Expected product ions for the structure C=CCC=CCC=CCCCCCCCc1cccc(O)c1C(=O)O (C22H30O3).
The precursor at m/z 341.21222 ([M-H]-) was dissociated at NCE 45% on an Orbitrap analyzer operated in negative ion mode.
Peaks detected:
strong (>30%): 106.04199 119.04986 297.22077
medium (5-30%): 92.02638 107.04983 121.02913 133.06552 161.09670 175.11228 189.12787 203.14315 217.15866 281.18959 295.20517
weak (<5%): 120.05769 147.08116 215.14334 229.15869 253.15854 267.17411
